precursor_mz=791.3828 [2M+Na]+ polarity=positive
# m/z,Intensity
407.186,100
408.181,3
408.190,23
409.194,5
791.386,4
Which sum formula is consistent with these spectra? C21H25FN4O2. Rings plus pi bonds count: 11. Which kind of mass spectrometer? Bruker timsTOF Pro 2. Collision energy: 20 eV. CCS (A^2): 275.8.
